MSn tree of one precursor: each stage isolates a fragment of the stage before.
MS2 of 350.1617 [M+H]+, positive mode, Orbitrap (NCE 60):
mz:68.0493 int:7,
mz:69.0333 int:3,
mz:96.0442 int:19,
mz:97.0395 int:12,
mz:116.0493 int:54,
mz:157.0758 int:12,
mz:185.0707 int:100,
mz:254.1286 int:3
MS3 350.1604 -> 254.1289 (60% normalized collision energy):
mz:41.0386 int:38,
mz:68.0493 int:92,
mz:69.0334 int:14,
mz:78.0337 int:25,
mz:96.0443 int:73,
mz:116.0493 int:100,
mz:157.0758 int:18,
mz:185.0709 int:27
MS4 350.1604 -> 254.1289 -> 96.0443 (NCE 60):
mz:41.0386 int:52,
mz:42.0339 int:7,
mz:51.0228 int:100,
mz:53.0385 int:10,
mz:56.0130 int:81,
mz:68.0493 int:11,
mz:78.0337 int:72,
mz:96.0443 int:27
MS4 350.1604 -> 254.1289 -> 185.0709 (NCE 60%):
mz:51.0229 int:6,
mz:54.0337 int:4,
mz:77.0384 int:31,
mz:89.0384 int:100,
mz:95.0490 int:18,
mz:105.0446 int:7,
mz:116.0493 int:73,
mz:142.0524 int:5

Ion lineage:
C19H20N5O2+ -(C4H4N2O)-> C15H16N3O+ -(C10H10N2)-> C5H6NO+
C19H20N5O2+ -(C4H4N2O)-> C15H16N3O+ -(C4H7N)-> C11H9N2O+
What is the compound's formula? C19H19N5O2
Compound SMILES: Cn1nc(-c2ccccc2)cc1C(=O)N1CCC(Oc2ccncn2)C1
